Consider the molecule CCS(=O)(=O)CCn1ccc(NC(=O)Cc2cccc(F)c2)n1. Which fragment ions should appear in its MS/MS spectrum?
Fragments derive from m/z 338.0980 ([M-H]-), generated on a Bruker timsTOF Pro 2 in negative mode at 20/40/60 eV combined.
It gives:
108.021 = 49 <C4H2N3O->, 109.046 = 20 <C7H6F->, 135.025 = 9 <C8H4FO->,
218.074 = 100 <C11H9FN3O->
CCS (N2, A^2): 179.6
